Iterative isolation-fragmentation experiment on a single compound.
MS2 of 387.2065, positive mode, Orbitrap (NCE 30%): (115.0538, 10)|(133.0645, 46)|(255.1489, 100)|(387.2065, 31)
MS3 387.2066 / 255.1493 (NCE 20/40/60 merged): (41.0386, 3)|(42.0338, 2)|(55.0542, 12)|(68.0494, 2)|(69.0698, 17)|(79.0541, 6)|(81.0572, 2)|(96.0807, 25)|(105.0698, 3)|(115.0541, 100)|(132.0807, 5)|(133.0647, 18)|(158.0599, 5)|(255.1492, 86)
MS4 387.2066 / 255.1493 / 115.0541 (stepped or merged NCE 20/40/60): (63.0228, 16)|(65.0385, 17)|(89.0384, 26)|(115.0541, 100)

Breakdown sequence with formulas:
C25H27N2O2+, minus C9H8O gives C16H19N2O+, minus C7H12N2O gives C9H7+
{"adduct": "[M+H]+", "formula": "C25H26N2O2", "smiles": "CCC(CC)(C1=NC2c3ccccc3CC2O1)C1=NC2c3ccccc3CC2O1"}
